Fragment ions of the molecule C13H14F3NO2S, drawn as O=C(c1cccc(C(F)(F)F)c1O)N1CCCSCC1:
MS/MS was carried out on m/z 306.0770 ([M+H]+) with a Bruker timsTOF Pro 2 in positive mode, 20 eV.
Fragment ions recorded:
Abundant, > 30 %: 118.069 [C5H12NS+], 189.017, 306.077 [C13H15F3NO2S+] | Less abundant, 5–30 %: 169.010 | Low abundance, ≤ 5 %: 286.071 [C13H14F2NO2S+]
Collision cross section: 161.3
